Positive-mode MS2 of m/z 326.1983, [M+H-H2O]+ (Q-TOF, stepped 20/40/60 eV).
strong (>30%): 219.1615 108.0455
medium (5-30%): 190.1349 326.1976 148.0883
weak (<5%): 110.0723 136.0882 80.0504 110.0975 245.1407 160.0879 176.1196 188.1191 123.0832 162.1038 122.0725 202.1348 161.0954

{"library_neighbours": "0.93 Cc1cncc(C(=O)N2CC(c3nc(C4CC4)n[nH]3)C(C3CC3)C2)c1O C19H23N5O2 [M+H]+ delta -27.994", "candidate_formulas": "C13H28F3N5S (-0.5 ppm), C9H27FN9O2P (+1.9 ppm), C18H25N5O2 (+2.2 ppm), C16H24F3N5 (+9.3 ppm); 28 CHNOPSFCl formulas within 10 ppm", "formula": "C18H25N5O2", "fragments": "219.1615 C12H19N4+; 190.1349 C11H16N3+; 148.0883 C8H10N3+; 136.0882 C7H10N3+; 108.0455 C6H6NO+", "rdbe": "9", "smiles": "Cc1cc(N2CC(N3CC(C(=O)N(C)C)CC3=O)C2)nc(C2CC2)n1"}
